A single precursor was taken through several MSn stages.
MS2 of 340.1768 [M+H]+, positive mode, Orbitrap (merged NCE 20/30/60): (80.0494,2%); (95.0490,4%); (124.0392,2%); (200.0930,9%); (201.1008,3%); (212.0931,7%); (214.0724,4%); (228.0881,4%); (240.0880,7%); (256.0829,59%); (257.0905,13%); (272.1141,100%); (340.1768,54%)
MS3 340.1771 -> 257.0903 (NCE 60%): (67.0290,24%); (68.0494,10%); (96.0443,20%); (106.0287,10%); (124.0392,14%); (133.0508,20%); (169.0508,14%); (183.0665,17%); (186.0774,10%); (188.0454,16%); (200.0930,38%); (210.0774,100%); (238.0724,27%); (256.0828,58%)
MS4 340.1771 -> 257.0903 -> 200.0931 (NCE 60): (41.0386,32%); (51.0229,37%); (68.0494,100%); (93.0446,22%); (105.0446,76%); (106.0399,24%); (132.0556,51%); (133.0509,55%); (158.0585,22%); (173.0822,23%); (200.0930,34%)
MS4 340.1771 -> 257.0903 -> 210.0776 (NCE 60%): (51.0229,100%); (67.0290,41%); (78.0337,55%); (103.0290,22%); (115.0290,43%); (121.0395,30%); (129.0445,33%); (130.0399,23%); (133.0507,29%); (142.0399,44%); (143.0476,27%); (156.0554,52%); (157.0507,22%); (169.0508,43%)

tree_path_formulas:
C18H22N5O2+ -(C6H11)-> C12H11N5O2+ -(CH3O2)-> C11H8N5+
1. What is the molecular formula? C18H21N5O2
2. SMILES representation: COc1ccc(Nc2ncnc3c2ncn3C)cc1OC1CCCC1
3. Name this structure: N-[3-(cyclopentyloxy)-4-methoxyphenyl]-9-methyl-9H-purin-6-amine
